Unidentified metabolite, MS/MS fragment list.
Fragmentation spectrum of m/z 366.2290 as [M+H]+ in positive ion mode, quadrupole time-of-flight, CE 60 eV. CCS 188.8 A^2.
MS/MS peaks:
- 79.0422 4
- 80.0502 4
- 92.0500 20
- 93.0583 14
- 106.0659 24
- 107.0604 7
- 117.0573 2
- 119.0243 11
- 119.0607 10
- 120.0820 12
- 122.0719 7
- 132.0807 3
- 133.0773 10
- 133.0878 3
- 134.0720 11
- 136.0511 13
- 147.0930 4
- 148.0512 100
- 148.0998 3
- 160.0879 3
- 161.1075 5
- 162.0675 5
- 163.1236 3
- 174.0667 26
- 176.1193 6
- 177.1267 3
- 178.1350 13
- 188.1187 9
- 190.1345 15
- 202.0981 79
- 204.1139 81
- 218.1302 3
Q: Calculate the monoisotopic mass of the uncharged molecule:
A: 365.2216
Q: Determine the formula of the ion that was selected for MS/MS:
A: C21H28N5O+
Q: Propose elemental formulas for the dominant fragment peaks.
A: 204.1139 C11H14N3O+, 202.0981 C11H12N3O+, 190.1345 C11H16N3+, 174.0667 C9H8N3O+, 148.0512 C7H6N3O+, 106.0659 C7H8N+, 93.0583 C6H7N+, 92.0500 C6H6N+
Q: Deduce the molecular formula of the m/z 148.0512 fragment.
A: C7H6N3O+
Q: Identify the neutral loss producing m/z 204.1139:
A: C10H14N2
Q: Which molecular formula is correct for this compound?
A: C21H27N5O
Q: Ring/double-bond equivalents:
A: 11
Q: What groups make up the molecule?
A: amide; tertiary amine; aniline nitrogen; pyridine; piperidine
Q: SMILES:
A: O=C(CN(Cc1ccncc1)C1CC1)Nc1ccc(N2CCCCC2)nc1
